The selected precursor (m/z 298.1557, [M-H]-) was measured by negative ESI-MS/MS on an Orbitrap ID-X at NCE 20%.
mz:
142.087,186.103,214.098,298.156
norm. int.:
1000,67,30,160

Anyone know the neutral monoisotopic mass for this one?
299.1634
Possible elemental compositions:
C17H21N3O2 (-1.3 ppm), C10H21N9S (-3.6 ppm), C12H24F3N3S (-4.4 ppm); 11 CHNOPSFCl formulas within 5 ppm
Formula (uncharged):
C17H21N3O2
Fragment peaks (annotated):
214.098 C12H12N3O-, 186.103 C11H12N3-, 142.087 C7H12NO2-
Notes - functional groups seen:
amide; alcohol; benzene ring; pyrazole
Assigned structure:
CN(Cc1cc(-c2ccccc2)n[nH]1)C(=O)C1(O)CCCC1
